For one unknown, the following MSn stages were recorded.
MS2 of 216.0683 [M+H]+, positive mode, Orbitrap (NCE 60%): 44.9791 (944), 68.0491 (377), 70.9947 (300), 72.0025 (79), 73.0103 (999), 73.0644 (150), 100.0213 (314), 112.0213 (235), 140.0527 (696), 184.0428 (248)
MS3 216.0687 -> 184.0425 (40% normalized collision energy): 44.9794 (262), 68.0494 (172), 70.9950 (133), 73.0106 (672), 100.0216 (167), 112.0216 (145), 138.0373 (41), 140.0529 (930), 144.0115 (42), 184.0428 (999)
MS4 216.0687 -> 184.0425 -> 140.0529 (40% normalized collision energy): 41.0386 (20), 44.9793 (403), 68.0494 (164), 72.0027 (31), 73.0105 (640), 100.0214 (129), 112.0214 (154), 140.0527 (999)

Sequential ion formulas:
C9H14NO3S+ -(CH4O)-> C8H10NO2S+ -(CO2)-> C7H10NS+
What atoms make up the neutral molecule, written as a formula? C9H13NO3S
SMILES: COC(C)(C)c1nc(C)c(C(=O)O)s1
